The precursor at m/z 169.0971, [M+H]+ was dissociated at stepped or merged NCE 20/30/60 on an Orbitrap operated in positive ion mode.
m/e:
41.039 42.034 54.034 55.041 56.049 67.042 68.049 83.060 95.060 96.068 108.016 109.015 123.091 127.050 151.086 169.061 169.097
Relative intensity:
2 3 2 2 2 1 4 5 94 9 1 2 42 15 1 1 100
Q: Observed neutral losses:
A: CH2O2 (formic acid (or H2O + CO)) to 123.091, C3H6O2 (C3H6O2 (methyl acetate or propionic acid)) to 95.060
Q: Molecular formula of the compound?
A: C8H12N2O2
Q: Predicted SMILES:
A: c1(CC(C)C(=O)O)ccnn1C
